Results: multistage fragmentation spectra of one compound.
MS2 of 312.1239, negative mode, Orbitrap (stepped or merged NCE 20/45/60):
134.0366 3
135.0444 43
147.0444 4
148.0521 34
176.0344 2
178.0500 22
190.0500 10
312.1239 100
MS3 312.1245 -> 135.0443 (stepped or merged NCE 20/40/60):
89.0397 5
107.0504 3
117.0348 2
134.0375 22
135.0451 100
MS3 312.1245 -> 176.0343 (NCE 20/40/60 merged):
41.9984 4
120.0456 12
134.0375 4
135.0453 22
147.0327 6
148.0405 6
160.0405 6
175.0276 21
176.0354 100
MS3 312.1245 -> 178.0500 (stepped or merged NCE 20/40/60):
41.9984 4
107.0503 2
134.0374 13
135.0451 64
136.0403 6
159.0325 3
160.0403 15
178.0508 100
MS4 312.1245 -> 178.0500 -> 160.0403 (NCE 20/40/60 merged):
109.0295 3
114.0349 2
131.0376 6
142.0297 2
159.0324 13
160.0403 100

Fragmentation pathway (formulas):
C18H18NO4- -(C10H11NO2)-> C8H7O2-
C18H18NO4- -(C9H12O)-> C9H6NO3-
C18H18NO4- -(C9H10O)-> C9H8NO3- -(H2O)-> C9H6NO2-
{"adduct": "[M-H]-", "formula": "C18H19NO4", "class": "Benzenoids / Phenols", "smiles": "COc1ccc(CCNC(=O)C=Cc2ccc(O)c(O)c2)cc1", "name": "N-Caffeoyl O-methyltyramine"}
